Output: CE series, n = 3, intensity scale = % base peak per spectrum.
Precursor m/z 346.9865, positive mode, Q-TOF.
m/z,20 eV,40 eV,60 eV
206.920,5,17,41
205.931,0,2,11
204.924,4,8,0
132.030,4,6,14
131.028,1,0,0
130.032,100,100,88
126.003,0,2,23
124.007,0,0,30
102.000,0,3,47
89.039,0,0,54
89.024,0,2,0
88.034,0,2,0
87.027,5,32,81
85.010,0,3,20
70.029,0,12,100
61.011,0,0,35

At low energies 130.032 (C5H8NOS+) dominates the spectrum; 70.029 (C3H4NO+) does so at high energies.
1. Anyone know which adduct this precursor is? [M+H]+
2. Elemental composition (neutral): C12H12BrFN2O2S
3. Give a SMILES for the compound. O=C(Nc1cc(Br)ccc1F)C(=O)N1CCSCC1
